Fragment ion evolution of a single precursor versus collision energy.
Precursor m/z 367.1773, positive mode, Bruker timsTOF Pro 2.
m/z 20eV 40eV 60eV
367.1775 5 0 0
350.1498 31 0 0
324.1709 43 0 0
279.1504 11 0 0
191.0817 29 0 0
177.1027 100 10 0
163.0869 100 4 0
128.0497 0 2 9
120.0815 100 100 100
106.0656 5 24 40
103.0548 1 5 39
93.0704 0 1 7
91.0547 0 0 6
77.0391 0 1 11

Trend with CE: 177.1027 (C10H13N2O+) dominant early, 120.0815 (C8H10N+) dominant late.
1. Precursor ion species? [M+H]+
2. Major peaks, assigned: 350.1498 C20H20N3O3+; 324.1709 C19H22N3O2+; 279.1504 C18H19N2O+; 191.0817 C10H11N2O2+; 177.1027 C10H13N2O+; 163.0869 C9H11N2O+; 120.0815 C8H10N+; 106.0656 C7H8N+
3. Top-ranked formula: C20H22N4O3
4. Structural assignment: NC(=O)NC(Cc1ccccc1)C(=O)NC1CCN(c2ccccc2)C1=O
